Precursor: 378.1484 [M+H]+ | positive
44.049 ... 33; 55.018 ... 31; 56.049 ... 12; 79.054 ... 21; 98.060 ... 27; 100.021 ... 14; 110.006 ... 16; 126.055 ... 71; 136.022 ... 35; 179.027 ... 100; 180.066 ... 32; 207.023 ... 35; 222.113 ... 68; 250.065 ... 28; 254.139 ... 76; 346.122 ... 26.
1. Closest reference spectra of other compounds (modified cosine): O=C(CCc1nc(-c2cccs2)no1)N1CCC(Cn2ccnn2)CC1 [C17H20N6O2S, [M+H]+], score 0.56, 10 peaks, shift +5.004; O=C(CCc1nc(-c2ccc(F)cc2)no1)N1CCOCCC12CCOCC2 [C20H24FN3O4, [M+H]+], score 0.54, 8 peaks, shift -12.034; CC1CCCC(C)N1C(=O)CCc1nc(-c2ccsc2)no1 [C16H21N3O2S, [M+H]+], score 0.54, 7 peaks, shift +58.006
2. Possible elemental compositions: C18H23N3O4S (+0.5 ppm), C11H20F5N7S (-2.6 ppm), C11H20FN9O3S (+4.6 ppm); 51 CHNOPSFCl formulas within 5 ppm
3. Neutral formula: C18H23N3O4S
4. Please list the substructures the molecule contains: amide; methoxy; morpholine; thiophene
5. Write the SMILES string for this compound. COC1CCC2OCCN(C(=O)CCc3nc(-c4cccs4)no3)C2C1
6. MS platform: Orbitrap ID-X, MSn scans merged into one pseudo-MS2
7. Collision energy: stepped or merged NCE 20/30/40/60
